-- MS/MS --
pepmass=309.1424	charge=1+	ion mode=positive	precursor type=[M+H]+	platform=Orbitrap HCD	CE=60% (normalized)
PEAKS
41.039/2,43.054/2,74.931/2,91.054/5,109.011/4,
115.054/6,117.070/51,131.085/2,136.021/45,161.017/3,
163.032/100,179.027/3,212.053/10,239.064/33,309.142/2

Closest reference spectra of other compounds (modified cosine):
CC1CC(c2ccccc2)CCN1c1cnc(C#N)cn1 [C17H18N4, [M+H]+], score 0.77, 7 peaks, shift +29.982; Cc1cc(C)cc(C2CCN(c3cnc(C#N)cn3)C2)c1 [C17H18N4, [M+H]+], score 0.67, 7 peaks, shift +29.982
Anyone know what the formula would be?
C19H20N2S
Fragmentation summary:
163.032 C8H7N2S+, 136.021 C7H6NS+, 117.070 C9H9+
Are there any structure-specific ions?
91.054 = benzyl/tropylium
Enter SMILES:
C12=NC(c3ccccc3)C(C(C)C)CN1c1ccccc1S2
